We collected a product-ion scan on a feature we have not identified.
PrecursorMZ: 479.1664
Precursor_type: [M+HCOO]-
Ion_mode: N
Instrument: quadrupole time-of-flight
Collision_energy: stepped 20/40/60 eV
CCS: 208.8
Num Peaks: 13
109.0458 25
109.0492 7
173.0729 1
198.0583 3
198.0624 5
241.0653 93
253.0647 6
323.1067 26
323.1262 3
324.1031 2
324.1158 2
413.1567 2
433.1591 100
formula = C22H27FN2O4S
name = 3-{4-[(2-fluorophenyl)methyl]-4-hydroxypiperidine-1-carbonyl}-N-(propan-2-yl)benzene-1-sulfonamide
smiles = CC(C)NS(=O)(=O)c1cccc(C(=O)N2CCC(O)(Cc3ccccc3F)CC2)c1
